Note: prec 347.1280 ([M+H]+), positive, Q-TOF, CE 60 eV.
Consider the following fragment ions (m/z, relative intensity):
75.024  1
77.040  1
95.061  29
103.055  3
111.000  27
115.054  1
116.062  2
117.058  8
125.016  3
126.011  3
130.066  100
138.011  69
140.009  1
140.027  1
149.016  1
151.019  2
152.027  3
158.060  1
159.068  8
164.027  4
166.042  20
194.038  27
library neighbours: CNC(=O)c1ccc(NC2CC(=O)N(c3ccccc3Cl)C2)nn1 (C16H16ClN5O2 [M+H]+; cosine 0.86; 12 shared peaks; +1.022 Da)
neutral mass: 346.1197
formula: C17H19ClN4O2
fragments: 138.011 C7H5ClN+, 130.066 C9H8N+, 95.061 C5H7N2+
groups: amide, lactam, benzene ring, pyrazole, aryl chloride
smiles: c1(N2CC(NC(=O)CCc3cnn(C)c3)CC2=O)ccccc1Cl
